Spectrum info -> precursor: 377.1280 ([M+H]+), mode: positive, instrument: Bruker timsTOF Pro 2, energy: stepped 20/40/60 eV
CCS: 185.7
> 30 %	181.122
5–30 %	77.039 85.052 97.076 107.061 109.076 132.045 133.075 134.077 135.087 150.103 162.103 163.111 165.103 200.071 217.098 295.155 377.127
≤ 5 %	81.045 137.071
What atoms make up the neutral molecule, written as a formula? C17H20N4O4S
Fragment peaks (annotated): 165.103 C9H13N2O+; 162.103 C9H12N3+; 150.103 C8H12N3+; 109.076 C6H9N2+; 107.061 C6H7N2+
Annotated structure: CCn1cc(C2OCCC2NS(=O)(=O)Cc2noc3ccccc23)cn1
